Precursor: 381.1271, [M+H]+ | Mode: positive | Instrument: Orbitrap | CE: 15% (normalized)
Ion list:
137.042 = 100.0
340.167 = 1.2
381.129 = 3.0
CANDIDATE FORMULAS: C21H20N2O3S (+0.9 ppm), C17H23ClF2O5 (-1.0 ppm), C14H26ClN4O2PS (-1.2 ppm), C17H24F3O2PS (+3.0 ppm); 71 CHNOPSFCl formulas within 5 ppm
FORMULA: C21H20N2O3S
FRAGMENTS: 137.042 C8H9S+
SMILES: CSc1ccc(Cn2nc(-c3ccc4c(c3)OCCCO4)ccc2=O)cc1
